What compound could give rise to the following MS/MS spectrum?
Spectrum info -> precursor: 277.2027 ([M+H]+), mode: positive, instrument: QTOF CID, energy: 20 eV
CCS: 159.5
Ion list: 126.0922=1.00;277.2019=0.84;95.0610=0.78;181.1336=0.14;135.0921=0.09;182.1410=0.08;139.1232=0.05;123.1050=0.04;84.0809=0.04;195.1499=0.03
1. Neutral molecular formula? C15H24N4O
2. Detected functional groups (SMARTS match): amide; tertiary amine; pyrrolidine; pyrazole
3. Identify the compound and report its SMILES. CC(=O)N(CC1CCCN1Cc1ccnn1C)C1CC1
